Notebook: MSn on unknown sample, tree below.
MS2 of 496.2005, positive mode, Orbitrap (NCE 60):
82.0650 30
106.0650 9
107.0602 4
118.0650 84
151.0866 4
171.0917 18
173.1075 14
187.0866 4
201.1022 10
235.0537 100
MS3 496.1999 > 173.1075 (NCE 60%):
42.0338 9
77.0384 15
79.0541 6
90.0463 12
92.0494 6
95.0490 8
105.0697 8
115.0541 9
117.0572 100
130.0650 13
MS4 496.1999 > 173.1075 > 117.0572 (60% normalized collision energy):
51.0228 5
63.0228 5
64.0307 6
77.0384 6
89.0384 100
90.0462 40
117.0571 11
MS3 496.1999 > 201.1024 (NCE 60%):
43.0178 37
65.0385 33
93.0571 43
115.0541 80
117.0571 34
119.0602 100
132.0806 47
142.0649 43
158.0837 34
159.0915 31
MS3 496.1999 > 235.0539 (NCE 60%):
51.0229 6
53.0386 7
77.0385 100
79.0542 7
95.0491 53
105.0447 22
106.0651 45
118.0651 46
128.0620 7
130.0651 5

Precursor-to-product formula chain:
C25H30N5O4S+ -(C14H17N3O4S)-> C11H13N2+ -(C3H6N)-> C8H7N+
C25H30N5O4S+ -(C13H17N3O3S)-> C12H13N2O+
C25H30N5O4S+ -(C14H19N3O2)-> C11H11N2O2S+
1. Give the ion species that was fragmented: [M+H]+
2. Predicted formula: C25H29N5O4S
3. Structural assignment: c1(S(=O)(=O)N2CCC(C(=O)Nc3ccc(NC(C)=O)cc3)CC2)c(C)nn(-c2ccccc2)c1C
4. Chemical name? 1-[(3,5-DIMETHYL-1-PHENYL-1H-PYRAZOL-4-YL)SULFONYL]-N-(4-ACETAMIDOPHENYL)PIPERIDINE-4-CARBOXAMIDE
